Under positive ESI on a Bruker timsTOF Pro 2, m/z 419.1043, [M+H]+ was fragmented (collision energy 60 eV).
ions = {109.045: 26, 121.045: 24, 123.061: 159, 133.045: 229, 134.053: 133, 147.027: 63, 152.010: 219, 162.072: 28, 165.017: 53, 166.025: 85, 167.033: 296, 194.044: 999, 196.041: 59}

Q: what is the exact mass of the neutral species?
418.0963
Empirical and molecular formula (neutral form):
C21H17F3N2O2S
Any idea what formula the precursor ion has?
C21H18F3N2O2S+
Note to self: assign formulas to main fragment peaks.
134.053 C9H7F+; 133.045 C9H6F+
Sum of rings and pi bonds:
13
Translate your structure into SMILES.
Cc1sc(=O)n(CC(=O)N2CCCc3c(F)cc(F)cc32)c1-c1ccc(F)cc1
